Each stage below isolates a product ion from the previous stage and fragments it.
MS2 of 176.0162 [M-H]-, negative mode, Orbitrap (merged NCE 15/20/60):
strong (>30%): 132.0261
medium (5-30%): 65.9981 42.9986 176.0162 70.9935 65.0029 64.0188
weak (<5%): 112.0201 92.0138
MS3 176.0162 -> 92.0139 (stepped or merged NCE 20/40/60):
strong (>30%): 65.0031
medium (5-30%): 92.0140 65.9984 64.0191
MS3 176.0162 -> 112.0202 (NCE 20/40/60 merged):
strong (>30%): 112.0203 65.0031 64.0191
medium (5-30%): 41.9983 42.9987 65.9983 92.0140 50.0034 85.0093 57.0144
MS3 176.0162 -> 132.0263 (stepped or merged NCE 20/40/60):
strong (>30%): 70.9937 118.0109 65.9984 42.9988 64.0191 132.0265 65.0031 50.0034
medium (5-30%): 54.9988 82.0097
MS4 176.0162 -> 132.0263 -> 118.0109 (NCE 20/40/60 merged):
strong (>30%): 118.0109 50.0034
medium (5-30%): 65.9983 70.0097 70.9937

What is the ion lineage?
C6H4F2NO3- -(CH2F2O2)-> C5H2NO-
C6H4F2NO3- -(CHFO2)-> C5H3FNO-
C6H4F2NO3- -(CO2)-> C5H4F2NO- -(CH2)-> C4H2F2NO-
Formula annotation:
C6H5F2NO3
Proposed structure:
Cc1noc(C(F)F)c1C(=O)O
What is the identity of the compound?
5-(difluoromethyl)-3-methyl-1,2-oxazole-4-carboxylic acid
